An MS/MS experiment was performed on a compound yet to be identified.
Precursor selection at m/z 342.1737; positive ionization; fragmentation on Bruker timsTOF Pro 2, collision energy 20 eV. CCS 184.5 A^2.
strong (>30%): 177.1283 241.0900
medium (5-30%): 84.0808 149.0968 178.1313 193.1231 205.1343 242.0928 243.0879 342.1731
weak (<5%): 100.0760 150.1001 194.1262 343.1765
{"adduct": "[M+H]+", "precursor_ion": "C17H28NO4S+", "fragments": "241.0900 C12H17O3S+; 177.1283 C12H17O+; 149.0968 C10H13O+", "formula": "C17H27NO4S", "rdbe": "5", "smiles": "CCOc1cc(C)c(S(=O)(=O)NCC2CCCO2)cc1C(C)C"}
